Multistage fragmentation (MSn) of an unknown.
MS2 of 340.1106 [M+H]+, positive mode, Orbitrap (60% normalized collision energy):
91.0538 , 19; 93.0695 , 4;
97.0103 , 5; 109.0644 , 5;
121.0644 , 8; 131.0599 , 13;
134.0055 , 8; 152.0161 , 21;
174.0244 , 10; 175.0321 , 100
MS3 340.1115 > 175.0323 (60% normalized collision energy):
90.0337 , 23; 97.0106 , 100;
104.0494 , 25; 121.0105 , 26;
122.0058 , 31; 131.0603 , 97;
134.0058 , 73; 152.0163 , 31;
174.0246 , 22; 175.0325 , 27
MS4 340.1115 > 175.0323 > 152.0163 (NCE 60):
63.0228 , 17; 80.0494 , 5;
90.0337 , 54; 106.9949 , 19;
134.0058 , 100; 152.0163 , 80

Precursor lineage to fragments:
C18H18N3O2S+ -(C9H11NO2)-> C9H7N2S+
Anyone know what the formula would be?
C18H17N3O2S
Deduced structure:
Cc1ccccc1OCC(=O)NCc1nccnc1-c1ccsc1
